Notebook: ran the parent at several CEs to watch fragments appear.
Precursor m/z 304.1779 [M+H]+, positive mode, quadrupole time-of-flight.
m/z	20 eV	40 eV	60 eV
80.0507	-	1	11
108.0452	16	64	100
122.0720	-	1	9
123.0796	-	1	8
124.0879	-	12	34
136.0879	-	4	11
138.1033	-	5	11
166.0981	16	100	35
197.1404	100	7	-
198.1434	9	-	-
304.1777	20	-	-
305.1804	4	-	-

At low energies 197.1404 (C9H17N4O+) dominates the spectrum; 108.0452 (C6H6NO+) does so at high energies.
Question: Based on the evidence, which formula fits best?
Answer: C15H21N5O2
Question: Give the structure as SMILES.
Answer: Cc1n[nH]c(C2CCOC2CN(C)C(=O)c2cc[nH]c2C)n1
